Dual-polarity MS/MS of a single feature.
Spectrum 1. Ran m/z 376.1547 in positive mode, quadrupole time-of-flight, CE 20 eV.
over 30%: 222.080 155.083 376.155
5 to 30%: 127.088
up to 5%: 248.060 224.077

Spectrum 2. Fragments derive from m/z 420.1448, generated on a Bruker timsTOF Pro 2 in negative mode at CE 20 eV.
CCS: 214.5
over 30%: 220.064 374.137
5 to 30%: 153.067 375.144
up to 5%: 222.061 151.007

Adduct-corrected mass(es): 375.1474 from 376.1547 as [M+H]+, 375.1466 from 420.1448 as [M+HCOO]-.
Write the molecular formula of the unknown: C18H22ClN5O2
Give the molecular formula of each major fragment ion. from the [M+H]+ precursor, 248.060 C12H11ClN3O+, 222.080 C11H13ClN3+, 155.083 C7H11N2O2+, 127.088 C6H11N2O+
SMILES: CC1CCNC(=O)C1NC(=O)N1CCN(c2ccc(C#N)cc2Cl)CC1
